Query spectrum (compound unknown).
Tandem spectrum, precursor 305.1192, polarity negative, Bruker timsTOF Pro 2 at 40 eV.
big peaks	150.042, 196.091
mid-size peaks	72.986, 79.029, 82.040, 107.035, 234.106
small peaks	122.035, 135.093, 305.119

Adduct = [M-H]-
Formula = C13H18N6OS
Groups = amide
Smiles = Cc1n[nH]nc1C(=O)Nc1nnc(CC2CCCCC2)s1
